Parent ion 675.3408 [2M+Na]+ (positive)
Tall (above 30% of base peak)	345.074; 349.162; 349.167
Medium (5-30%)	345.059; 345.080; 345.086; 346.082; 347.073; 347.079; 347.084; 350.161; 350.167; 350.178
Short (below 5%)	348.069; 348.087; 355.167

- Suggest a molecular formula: C18H22N4O2
- Parent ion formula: C36H44N8NaO4+
- Instrument: Bruker timsTOF Pro 2
- CE: 20 eV
- Collision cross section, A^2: 251.2
